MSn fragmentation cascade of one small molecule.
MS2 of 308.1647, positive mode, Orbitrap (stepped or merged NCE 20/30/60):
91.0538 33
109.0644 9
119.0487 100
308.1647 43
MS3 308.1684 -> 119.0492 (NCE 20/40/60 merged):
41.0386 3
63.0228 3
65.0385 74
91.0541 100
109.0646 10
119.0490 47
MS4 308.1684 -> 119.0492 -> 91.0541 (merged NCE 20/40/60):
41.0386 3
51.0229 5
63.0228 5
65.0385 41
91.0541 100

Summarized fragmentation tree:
C20H22NO2+ -(C12H15NO)-> C8H7O+ -(CO)-> C7H7+
Precursor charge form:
[M+H]+
Neutral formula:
C20H21NO2
Output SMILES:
CC1=CC(C)(C)Nc2ccc(OC(=O)c3cccc(C)c3)cc21
